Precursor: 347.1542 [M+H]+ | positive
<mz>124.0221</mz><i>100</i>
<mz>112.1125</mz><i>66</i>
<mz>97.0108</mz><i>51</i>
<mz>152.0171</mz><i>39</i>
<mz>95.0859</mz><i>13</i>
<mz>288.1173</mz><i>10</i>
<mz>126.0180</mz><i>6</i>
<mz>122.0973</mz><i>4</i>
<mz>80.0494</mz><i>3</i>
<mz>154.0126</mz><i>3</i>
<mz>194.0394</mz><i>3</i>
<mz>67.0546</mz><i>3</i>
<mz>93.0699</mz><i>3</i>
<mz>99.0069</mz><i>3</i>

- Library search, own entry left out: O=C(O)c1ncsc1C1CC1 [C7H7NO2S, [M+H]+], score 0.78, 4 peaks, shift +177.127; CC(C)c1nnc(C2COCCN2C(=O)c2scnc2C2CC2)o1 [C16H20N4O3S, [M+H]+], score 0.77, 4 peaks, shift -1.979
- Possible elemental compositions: C17H22N4O2S (+1.7 ppm), C16H26O6S (+5.5 ppm), C9H21ClF2N8O2 (+7.3 ppm), C13H18N10S (+9.4 ppm); 70 CHNOPSFCl formulas within 10 ppm
- Provide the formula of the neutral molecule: C17H22N4O2S
- Formula, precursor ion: C17H23N4O2S+
- Fragment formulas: 288.1173 C15H18N3OS+, 124.0221 C6H6NS+, 122.0973 C8H12N+, 112.1125 C7H14N+, 95.0859 C7H11+, 80.0494 C5H6N+
- Unsaturation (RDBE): 9
- Deduced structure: CC(=O)NC1(c2noc(-c3scnc3C3CC3)n2)CCCCCC1
- Which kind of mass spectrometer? Bruker timsTOF Pro 2
- Collision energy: 40 eV
- Collision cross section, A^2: 182.1
